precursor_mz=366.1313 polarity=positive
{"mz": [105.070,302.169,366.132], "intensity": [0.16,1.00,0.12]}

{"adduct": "[M+H]+", "formula": "C17H23N3O2S2", "fragments": "105.070 C8H9+", "smiles": "Cc1ccccc1CS(=O)(=O)Nc1nnc(CC2CCCCC2)s1", "instrument": "Bruker timsTOF Pro 2", "collision_energy": "20 eV", "ccs": "183.0"}
